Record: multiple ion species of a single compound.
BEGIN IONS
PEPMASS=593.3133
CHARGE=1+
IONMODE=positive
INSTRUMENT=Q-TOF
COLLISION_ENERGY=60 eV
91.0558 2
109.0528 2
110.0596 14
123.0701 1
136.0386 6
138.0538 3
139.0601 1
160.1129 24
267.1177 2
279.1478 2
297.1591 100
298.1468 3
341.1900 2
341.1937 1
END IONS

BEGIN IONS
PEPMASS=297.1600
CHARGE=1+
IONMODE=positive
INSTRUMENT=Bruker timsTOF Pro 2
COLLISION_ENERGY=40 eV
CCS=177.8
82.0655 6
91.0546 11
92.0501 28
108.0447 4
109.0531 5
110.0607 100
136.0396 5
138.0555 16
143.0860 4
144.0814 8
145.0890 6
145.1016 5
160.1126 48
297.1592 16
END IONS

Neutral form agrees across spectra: 296.1530 from 593.3133 as [2M+H]+, 296.1527 from 297.1600 as [M+H]+.
1. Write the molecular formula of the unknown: C18H20N2O2
2. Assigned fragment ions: from the [2M+H]+ precursor, 297.1591 C18H21N2O2+, 160.1129 C11H14N+, 136.0386 C7H6NO2+, 110.0596 C6H8NO+
3. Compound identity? 4-(4,4-dimethyl-1,2,3,4-tetrahydroisoquinoline-2-carbonyl)-6-methylpyridin-2-ol
4. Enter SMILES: c12ccccc1C(C)(C)CN(C(=O)c1cc(C)nc(O)c1)C2
